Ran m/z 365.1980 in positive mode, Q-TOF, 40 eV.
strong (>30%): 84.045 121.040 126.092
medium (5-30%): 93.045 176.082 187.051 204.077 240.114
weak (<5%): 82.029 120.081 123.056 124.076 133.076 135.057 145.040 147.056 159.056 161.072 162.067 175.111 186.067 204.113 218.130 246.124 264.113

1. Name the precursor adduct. [M+H]+
2. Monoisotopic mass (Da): 364.1899
3. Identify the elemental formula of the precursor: C21H25N4O2+
4. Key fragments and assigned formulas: 240.114 C14H14N3O+; 204.077 C10H10N3O2+; 187.051 C10H7N2O2+; 176.082 C9H10N3O+; 126.092 C7H12NO+; 121.040 C6H5N2O+; 93.045 C5H5N2+; 84.045 C4H6NO+
5. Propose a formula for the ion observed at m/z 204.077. C10H10N3O2+
6. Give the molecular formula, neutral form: C21H24N4O2
7. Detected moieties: amide; lactam; aniline nitrogen; benzene ring; pyridine
8. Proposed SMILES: CC(C)N1CC(Nc2ncccc2C(=O)N2CCc3ccccc32)CC1=O
